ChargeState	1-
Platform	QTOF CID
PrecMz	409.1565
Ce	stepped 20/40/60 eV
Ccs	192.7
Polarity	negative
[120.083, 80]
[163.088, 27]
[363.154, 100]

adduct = [M+HCOO]-
candidate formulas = C14H22F6N2O2 (-0.7 ppm), C19H22F2N2O3 (-4.3 ppm), C13H28Cl2F2N4O (-6.9 ppm); 74 CHNOPSFCl formulas within 10 ppm
formula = C19H22F2N2O3
fragments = 363.154 C19H21F2N2O3-, 163.088 C9H11N2O-
smiles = COc1cc(CCNC(=O)Nc2ccc(C)cc2C)ccc1OC(F)F
